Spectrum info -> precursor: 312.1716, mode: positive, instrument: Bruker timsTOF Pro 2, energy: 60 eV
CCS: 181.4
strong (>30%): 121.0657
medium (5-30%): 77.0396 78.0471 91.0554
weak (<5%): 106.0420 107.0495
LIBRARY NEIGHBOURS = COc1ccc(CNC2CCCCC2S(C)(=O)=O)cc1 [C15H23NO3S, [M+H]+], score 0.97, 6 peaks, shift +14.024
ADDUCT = [M+H]+
CANDIDATE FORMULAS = C15H22FN3O3 (-0.6 ppm), C18H21N3O2 (+3.0 ppm), C10H26ClN7S (-5.0 ppm), C13H27FNO4P (-5.9 ppm); 26 CHNOPSFCl formulas within 10 ppm
FORMULA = C18H21N3O2
GROUPS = amide, methoxy, benzene ring, pyrazole
SMILES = COc1ccc(Cn2ccc(NC(=O)C3C4CCCC43)n2)cc1
